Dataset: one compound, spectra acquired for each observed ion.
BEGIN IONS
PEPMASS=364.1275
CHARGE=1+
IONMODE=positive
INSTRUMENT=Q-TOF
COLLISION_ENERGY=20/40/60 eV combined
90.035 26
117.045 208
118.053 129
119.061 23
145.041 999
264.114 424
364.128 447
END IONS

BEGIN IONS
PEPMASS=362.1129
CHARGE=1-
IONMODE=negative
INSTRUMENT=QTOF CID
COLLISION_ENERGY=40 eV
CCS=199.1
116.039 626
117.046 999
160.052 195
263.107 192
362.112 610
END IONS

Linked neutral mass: 363.1202 from 364.1275 as [M+H]+, 363.1202 from 362.1129 as [M-H]-
FORMULA	C18H16F3N3O2
FRAGMENTS	from the [M+H]+ precursor, 118.053 C7H6N2+
NAME	N-({4-[(2,2,2-trifluoroethoxy)methyl]phenyl}methyl)-1H-1,3-benzodiazole-5-carboxamide
SMILES	O=C(NCc1ccc(COCC(F)(F)F)cc1)c1ccc2[nH]cnc2c1
